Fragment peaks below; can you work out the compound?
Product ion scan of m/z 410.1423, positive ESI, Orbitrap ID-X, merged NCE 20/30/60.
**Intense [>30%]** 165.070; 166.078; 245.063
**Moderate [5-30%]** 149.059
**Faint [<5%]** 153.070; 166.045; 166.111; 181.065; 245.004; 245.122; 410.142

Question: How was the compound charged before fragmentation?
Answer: [M+H]+
Question: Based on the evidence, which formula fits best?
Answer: C23H23NO4S
Question: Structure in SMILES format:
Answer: COc1ccc(C)cc1C(=O)NC(c1ccccc1)c1cccc(S(C)(=O)=O)c1
